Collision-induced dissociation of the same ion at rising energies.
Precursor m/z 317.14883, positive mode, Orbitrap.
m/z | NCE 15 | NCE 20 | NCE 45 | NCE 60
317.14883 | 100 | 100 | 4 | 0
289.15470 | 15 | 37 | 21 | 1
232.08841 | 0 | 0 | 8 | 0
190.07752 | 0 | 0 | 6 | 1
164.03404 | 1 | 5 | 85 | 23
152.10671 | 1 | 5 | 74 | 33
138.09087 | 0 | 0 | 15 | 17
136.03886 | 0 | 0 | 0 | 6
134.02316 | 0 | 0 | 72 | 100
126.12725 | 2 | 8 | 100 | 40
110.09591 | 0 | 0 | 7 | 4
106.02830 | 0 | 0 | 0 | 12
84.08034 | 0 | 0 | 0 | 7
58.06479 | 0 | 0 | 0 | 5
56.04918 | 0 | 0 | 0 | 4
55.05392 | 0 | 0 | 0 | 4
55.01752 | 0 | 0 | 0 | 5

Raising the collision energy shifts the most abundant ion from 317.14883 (C17H21N2O4+) to 134.02316 (C7H4NO2+).
ADDUCT	[M+H]+
FRAGMENTS	289.15470 C16H21N2O3+; 164.03404 C8H6NO3+; 152.10671 C9H14NO+; 138.09087 C8H12NO+; 134.02316 C7H4NO2+; 126.12725 C8H16N+; 106.02830 C6H4NO+
FORMULA	C17H20N2O4
SMILES	CC1CCN(C2CC(=O)N(c3ccc4c(c3)OCO4)C2=O)CC1
